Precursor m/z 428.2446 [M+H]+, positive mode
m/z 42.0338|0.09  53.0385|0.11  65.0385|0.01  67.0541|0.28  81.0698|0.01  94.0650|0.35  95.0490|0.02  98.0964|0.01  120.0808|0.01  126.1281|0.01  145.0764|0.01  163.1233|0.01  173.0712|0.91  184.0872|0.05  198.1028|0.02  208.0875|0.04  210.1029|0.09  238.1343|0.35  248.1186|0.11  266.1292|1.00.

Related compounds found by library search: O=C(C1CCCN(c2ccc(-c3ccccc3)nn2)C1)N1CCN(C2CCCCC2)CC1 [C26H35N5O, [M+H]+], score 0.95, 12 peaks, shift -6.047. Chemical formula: C26H29N5O. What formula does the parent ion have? C26H30N5O+. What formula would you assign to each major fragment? 266.1292 C16H16N3O+, 248.1186 C16H14N3+, 238.1343 C15H16N3+, 173.0712 C10H9N2O+, 94.0650 C6H8N+, 67.0541 C5H7+, 53.0385 C4H5+, 42.0338 C2H4N+. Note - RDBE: 15. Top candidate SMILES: O=C(C1CCCN(c2ccc(-c3ccccc3)nn2)C1)N1CCN(c2ccccc2)CC1. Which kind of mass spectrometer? Orbitrap ID-X. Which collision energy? NCE 60.
